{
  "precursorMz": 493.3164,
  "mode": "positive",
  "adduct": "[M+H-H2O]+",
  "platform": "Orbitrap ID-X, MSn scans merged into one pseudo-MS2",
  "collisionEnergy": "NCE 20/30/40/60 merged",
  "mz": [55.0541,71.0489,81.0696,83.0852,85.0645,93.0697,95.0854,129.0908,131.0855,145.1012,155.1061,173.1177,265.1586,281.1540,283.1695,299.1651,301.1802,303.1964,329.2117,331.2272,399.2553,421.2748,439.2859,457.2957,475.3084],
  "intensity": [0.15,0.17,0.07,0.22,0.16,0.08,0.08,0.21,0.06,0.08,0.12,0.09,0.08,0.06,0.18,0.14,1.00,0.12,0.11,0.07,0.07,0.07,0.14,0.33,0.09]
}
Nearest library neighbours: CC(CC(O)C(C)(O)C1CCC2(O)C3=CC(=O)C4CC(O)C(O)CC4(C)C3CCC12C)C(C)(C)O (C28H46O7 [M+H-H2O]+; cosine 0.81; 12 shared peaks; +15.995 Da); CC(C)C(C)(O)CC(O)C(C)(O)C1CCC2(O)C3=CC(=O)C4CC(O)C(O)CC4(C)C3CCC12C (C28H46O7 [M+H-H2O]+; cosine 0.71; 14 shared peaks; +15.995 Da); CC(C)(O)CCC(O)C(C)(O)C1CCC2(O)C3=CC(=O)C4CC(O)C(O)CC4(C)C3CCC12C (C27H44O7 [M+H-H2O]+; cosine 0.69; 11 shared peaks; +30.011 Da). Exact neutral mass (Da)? 510.3193. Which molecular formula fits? C28H46O8. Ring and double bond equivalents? 6. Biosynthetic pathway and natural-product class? Terpenoids; Steroids. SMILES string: CC(CC(O)C(C)(O)C1CCC2(O)C3=CC(=O)C4CC(O)C(O)CC4(C)C3CCC12C)C(C)(O)CO. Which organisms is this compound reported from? Chenopodium quinoa.
